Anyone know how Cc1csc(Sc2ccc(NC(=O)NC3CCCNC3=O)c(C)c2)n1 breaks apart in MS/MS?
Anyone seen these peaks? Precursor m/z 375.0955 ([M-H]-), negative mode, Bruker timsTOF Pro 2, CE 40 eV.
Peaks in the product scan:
Intense (30-100%):
98.008	113.072	235.036	139.051
Faint (0-5%):
131.063
